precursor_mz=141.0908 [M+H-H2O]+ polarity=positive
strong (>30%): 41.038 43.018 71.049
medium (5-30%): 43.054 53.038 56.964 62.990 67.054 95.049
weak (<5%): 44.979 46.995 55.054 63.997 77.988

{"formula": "C8H14O3", "fragments": "71.049 C4H7O+; 43.018 C2H3O+; 41.038 C3H5+", "smiles": "CC(CC1CCCO1)C(=O)O", "instrument": "Orbitrap ID-X", "collision_energy": "60% (normalized)"}
